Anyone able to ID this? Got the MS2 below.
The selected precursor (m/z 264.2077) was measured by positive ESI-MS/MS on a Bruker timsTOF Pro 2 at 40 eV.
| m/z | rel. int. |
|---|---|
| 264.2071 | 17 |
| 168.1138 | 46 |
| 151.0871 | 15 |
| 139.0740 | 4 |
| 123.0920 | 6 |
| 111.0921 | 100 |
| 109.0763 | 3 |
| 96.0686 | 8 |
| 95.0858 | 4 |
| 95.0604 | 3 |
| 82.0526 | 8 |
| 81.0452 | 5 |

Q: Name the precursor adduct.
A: [M+H]+
Q: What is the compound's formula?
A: C15H25N3O
Q: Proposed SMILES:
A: CCCc1nccn1CC(=O)NC1CCCCCC1
